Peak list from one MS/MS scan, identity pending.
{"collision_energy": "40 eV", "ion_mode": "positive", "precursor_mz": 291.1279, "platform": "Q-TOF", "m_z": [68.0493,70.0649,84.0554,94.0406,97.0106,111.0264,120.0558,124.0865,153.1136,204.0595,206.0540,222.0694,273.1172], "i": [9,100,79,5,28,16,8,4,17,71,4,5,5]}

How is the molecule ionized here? [M+H]+
What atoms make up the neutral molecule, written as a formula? C14H18N4OS
Candidate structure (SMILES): O=C(CCc1ccsc1)Nc1ccn(C2CCNC2)n1
